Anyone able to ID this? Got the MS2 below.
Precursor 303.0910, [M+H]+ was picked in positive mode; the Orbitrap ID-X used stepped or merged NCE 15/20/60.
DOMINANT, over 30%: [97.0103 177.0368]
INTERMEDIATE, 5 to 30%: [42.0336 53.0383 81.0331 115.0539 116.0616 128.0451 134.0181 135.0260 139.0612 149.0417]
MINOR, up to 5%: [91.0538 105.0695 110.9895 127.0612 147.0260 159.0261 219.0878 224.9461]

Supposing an [M+H]+ ion, M works out to 303.0910 - 1.0073 = 302.0837 Da.
Candidates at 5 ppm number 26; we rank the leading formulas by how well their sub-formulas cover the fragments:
C14H14N4O2S -0.1 ppm, 99%
C11H15FN4O3S -3.9 ppm, 99%
C13H18O6S +4.4 ppm, 84%
C9H15ClN8S +2.8 ppm, 83%
C11H18ClF3N2S +2.0 ppm, 60%
Result: C14H14N4O2S (-0.1 ppm, RDBE 10). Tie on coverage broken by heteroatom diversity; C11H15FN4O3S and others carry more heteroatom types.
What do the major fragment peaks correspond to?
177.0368 C10H9OS+, loss of C4H6N4O
139.0612 C5H7N4O+, loss of C9H8OS
127.0612 C4H7N4O+, loss of C10H8OS
97.0103 C5H5S+, loss of C9H10N4O2
81.0331 C5H5O+, loss of C9H10N4OS
53.0383 C4H5+, loss of C10H10N4O2S
Candidate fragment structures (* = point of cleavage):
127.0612 *N(*)C(=O)c1cn(C)nn1
97.0103 *Cc1cccs1
81.0331 *Cc1ccoc1
So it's Cn1cc(C(=O)N(Cc2ccoc2)Cc2cccs2)nn1, which fits C14H14N4O2S.
